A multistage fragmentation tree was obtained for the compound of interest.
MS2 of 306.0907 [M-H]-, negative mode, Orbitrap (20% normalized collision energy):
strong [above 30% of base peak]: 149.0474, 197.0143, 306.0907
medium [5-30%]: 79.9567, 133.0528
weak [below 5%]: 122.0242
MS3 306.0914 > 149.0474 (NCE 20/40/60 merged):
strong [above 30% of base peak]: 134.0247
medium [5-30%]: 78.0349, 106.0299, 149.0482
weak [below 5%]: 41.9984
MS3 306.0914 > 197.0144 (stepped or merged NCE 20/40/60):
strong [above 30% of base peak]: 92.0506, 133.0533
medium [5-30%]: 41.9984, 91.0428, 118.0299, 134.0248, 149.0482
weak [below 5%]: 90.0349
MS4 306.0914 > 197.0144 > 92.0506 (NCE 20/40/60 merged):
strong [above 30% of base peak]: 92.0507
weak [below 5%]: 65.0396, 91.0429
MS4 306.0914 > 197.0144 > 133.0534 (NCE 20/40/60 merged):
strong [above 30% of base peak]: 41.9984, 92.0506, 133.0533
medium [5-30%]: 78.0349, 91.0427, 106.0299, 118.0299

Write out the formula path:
C14H16N3O3S- -(C6H9N2)-> C8H7NO3S- -(C2HO3S)-> C6H6N-
C14H16N3O3S- -(C6H9N2)-> C8H7NO3S- -(O2S)-> C8H7NO-
Formula	C14H17N3O3S
Smiles	CCc1nc(C)cn1S(=O)(=O)c1ccc(NC(C)=O)cc1
